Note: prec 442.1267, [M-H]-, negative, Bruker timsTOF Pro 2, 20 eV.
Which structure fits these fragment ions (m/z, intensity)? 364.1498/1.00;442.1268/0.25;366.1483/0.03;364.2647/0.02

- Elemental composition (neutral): C22H25N3O3S2
- Structural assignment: CCC(C)c1ccc(-c2csc(NC(=O)c3ccccc3N(C)S(C)(=O)=O)n2)cc1
